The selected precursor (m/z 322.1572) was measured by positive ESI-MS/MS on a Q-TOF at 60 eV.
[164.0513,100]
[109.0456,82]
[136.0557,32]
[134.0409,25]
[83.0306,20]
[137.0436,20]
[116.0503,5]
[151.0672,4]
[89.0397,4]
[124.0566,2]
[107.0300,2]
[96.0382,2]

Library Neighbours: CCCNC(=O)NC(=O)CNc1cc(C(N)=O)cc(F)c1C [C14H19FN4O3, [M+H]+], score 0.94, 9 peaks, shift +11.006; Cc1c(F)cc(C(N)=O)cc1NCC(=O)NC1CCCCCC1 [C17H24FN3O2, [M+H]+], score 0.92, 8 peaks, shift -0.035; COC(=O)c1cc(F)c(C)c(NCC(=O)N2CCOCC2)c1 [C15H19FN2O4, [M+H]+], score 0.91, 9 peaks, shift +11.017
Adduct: [M+H]+
Formula: C16H20FN3O3
Precursor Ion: C16H21FN3O3+
Smiles: COC(=O)c1cc(F)c(C)c(NCc2nnc(C(C)(C)C)o2)c1
Name: methyl 3-{[(5-tert-butyl-1,3,4-oxadiazol-2-yl)methyl]amino}-5-fluoro-4-methylbenzoate
